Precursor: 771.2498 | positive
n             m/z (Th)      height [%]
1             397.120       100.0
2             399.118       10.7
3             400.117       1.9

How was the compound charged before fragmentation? [2M+Na]+
So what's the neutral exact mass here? 374.1300
Give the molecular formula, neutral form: C19H22N2O4S
MS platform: Bruker timsTOF Pro 2
Energy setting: 20 eV
Collision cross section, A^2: 278.8
